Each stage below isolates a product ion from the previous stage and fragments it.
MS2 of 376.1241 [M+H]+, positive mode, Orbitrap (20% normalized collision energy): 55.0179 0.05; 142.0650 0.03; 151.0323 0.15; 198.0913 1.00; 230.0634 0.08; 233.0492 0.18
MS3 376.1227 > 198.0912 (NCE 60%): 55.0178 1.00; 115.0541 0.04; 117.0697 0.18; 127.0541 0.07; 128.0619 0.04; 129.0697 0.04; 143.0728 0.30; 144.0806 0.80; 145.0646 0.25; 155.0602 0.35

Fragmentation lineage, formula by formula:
C20H18N5OS+ -(C7H6N4S)-> C13H12NO+
Formula: C20H17N5OS
Smiles: O=C(CCSc1nnnn1-c1ccccc1)Nc1cccc2ccccc12
